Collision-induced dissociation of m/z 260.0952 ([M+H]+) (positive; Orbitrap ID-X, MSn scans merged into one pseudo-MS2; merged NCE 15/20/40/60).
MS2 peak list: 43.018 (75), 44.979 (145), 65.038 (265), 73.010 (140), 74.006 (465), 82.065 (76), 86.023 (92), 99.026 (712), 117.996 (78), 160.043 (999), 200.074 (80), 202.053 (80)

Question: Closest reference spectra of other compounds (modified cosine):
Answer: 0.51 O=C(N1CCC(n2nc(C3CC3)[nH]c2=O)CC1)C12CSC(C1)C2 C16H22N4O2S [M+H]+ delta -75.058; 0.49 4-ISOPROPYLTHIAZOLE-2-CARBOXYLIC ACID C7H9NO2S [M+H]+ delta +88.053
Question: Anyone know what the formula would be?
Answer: C11H17NO4S
Question: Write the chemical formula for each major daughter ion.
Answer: 160.043 C6H10NO2S+, 99.026 C5H7S+, 65.038 C5H5+
Question: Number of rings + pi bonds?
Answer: 4
Question: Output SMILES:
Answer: C=CCOC(=O)N1CC(SC(C)=O)CC1CO
